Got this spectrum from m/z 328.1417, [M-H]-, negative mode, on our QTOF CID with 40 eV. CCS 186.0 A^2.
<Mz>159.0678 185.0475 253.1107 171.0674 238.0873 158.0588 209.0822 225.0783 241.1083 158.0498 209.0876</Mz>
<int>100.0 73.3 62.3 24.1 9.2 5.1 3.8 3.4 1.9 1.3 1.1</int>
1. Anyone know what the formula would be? C16H19N5O3
2. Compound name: methyl 3-{[3-(pyridin-4-yl)-1H-pyrazol-5-yl]carbamoyl}piperidine-1-carboxylate
3. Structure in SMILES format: COC(=O)N1CCCC(C(=O)Nc2cc(-c3ccncc3)n[nH]2)C1
